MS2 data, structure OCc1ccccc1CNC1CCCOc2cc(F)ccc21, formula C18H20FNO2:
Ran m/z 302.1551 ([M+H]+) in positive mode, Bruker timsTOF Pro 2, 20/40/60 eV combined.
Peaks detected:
#	m/e	abundance	assignment
1	165.071	100	C10H10FO+
2	109.045	46	C7H6F+
3	125.040	27	C7H6FO+
4	137.076	11	C9H10F+
5	120.081	10	C8H10N+
6	138.092	9	C8H12NO+
7	150.048	4	C9H7FO+
8	117.070	4	C9H9+
9	115.055	4	C9H7+
10	93.070	4	C7H9+
11	91.054	3	C7H7+
